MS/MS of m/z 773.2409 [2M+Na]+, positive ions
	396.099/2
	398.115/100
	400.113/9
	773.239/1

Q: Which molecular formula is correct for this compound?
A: C18H21N3O4S
Q: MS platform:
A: Bruker timsTOF Pro 2
Q: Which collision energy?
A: 20 eV
Q: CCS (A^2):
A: 258.4
